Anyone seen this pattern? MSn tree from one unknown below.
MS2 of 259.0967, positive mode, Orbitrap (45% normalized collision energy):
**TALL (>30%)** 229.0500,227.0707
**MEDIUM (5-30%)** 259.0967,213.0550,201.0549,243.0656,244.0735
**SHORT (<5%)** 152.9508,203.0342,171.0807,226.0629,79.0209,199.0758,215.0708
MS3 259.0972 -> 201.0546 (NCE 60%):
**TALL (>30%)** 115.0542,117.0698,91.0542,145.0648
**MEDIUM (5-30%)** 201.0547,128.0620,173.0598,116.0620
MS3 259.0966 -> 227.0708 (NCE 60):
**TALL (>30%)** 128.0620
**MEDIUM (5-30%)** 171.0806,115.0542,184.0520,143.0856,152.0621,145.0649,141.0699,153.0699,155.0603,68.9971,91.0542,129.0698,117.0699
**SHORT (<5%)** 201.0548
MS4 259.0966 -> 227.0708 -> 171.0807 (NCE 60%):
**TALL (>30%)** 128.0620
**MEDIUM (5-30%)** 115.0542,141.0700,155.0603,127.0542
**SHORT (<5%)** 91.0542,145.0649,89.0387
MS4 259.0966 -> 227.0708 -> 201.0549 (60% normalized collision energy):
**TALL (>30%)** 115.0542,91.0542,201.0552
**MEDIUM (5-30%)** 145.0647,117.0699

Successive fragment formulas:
C15H15O4+ -(C3H6O)-> C12H9O3+
C15H15O4+ -(CH4O)-> C14H11O3+ -(C2O2)-> C12H11O+
C15H15O4+ -(CH4O)-> C14H11O3+ -(C2H2)-> C12H9O3+
1. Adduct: [M+H]+
2. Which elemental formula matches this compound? C15H14O4
3. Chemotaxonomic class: Phenylpropanoids and polyketides > Coumarins and derivatives > Pyranocoumarins
4. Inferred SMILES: COc1c2c(cc3oc(=O)ccc13)OC(C)(C)C=C2
5. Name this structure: Xanthoxyletin
